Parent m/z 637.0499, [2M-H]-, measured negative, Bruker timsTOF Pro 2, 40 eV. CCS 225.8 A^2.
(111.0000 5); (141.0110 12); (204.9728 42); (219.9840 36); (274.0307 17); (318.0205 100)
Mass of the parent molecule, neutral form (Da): 319.0281. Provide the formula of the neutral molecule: C12H14ClNO5S. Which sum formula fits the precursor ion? C24H27Cl2N2O10S2-. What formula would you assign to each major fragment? 318.0205 C12H13ClNO5S-; 219.9840 C7H7ClNO3S-; 204.9728 C7H6ClO3S-. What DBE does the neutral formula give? 6. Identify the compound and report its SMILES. COc1ccc(Cl)cc1S(=O)(=O)NC1CC(C(=O)O)C1.
